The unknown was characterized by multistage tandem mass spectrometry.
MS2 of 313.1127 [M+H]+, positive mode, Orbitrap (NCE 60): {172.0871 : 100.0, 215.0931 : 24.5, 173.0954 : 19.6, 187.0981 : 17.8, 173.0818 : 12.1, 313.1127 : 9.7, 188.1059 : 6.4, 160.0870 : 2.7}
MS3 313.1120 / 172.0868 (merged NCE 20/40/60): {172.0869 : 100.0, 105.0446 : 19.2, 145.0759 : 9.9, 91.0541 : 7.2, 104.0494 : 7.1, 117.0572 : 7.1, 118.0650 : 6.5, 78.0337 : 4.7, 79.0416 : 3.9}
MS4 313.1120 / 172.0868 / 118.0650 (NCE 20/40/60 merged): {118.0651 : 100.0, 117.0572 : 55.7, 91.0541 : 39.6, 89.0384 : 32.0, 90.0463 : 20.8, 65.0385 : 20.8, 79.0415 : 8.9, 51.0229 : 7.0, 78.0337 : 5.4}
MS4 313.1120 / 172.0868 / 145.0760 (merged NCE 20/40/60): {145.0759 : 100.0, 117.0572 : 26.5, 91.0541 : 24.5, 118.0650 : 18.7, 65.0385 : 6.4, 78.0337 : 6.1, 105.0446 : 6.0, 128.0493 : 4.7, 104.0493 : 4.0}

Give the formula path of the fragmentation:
C16H17N4OS+, minus C6H7NOS gives C10H10N3+, minus C2H2N2 gives C8H8N+
C16H17N4OS+, minus C6H7NOS gives C10H10N3+, minus CHN gives C9H9N2+
Formula	C16H16N4OS
Smiles	n1ccc(-c2cc(CNC(=O)Cc3cccs3)n(C)n2)cc1
